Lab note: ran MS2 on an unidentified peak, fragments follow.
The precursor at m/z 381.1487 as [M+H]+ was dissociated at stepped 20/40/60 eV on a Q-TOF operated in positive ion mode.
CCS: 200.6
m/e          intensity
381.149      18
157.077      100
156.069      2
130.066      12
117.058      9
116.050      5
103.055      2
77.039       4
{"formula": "C21H21ClN4O", "smiles": "O=C(c1ccc(Cl)cc1)N1CCN(Cc2ccn(-c3ccccc3)n2)CC1", "name": "1-(4-chlorobenzoyl)-4-[(1-phenyl-1H-pyrazol-3-yl)methyl]piperazine"}
